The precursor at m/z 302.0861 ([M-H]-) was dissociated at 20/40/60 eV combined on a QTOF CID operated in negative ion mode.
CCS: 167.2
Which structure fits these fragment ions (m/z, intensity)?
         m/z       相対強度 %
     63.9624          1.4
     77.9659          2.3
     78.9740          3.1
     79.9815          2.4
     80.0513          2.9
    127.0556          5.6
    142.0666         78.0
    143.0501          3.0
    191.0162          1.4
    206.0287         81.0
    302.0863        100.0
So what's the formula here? C16H17NO3S
Assigned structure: O=S(=O)(NC1C=CC(CO)C1)c1cccc2ccccc12
